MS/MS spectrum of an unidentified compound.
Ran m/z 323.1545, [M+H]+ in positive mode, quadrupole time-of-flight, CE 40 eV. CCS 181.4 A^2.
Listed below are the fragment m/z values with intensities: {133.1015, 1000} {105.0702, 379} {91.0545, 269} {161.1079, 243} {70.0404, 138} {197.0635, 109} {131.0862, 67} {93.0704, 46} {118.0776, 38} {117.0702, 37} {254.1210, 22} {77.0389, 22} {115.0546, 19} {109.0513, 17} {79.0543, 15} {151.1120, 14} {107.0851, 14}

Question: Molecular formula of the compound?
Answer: C15H22N4O2S
Question: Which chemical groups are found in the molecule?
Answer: sulfonamide; benzene ring
Question: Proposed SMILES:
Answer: CC(Cn1cncn1)NS(=O)(=O)c1ccc(C(C)(C)C)cc1
